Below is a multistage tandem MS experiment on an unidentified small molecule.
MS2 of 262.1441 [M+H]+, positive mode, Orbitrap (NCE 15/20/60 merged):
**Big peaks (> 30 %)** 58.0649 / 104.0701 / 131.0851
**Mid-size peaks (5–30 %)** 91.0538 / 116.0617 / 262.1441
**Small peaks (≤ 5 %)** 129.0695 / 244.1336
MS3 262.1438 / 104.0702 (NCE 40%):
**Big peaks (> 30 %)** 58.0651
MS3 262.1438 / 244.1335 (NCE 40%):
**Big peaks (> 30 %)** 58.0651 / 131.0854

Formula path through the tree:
C15H20NO3+, minus C11H10O gives C4H10NO2+
C15H20NO3+, minus H2O gives C15H18NO2+
formula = C15H19NO3
smiles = C1CCc2ccc(CC(=O)N(CC)CC(=O)O)cc21
